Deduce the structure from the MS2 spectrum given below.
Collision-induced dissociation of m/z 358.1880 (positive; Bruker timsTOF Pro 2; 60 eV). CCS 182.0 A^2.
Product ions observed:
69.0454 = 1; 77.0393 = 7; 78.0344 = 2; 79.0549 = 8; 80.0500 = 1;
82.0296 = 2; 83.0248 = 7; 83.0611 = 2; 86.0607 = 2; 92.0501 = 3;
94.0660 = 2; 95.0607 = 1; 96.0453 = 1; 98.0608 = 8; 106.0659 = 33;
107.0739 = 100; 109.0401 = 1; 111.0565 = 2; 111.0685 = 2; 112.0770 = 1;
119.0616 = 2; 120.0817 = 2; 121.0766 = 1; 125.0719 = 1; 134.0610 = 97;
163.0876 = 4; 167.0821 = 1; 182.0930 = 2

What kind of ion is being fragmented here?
[M+H]+
Empirical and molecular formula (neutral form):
C18H23N5O3
Which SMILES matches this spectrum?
Cc1noc(C2CN(C3CN(C(=O)Cc4ccncc4C)C3)CCO2)n1
Can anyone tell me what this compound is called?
1-{3-[2-(3-methyl-1,2,4-oxadiazol-5-yl)morpholin-4-yl]azetidin-1-yl}-2-(3-methylpyridin-4-yl)ethan-1-one
